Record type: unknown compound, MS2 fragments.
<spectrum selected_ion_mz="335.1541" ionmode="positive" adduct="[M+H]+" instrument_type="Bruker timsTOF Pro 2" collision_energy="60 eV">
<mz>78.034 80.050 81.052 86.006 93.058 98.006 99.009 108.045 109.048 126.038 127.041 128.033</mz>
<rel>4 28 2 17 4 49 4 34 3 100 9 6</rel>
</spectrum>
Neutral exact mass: 334.1463. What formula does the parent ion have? C16H23N4O2S+. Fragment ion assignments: 126.038 C6H8NS+; 108.045 C6H6NO+; 98.006 C4H4NS+; 93.058 C6H7N+; 86.006 C3H4NS+; 80.050 C5H6N+; 78.034 C5H4N+. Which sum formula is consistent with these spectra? C16H22N4O2S. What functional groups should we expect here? urea, pyridine, thiazole. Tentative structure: CCCOc1ncccc1CNC(=O)NC(CC)c1nccs1.
